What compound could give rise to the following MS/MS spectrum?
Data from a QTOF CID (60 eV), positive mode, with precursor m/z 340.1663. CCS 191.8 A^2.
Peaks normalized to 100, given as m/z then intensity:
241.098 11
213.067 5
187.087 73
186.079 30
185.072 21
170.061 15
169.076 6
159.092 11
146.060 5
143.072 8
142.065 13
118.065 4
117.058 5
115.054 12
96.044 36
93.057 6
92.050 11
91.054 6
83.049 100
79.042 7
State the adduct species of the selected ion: [M+H]+. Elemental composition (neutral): C19H21N3O3. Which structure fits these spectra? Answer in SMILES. O=C(NCCC(=O)Nc1cccc(Oc2ccncc2)c1)C1CC1C. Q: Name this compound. 3-[(2-methylcyclopropyl)formamido]-N-[3-(pyridin-4-yloxy)phenyl]propanamide.
